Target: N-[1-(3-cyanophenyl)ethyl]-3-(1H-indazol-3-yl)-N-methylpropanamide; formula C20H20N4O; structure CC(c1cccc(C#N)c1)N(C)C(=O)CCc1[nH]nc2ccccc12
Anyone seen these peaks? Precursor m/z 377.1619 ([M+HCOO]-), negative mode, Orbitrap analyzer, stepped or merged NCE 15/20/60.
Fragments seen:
<5%: 41.003 [C2HO-]	116.050 [C8H6N-]
5-30%: 44.998	117.045 [C7H5N2-]	143.061 [C9H7N2-]	144.081 [C10H10N-]	171.056 [C10H7N2O-]
>30%: 331.157 [C20H19N4O-]
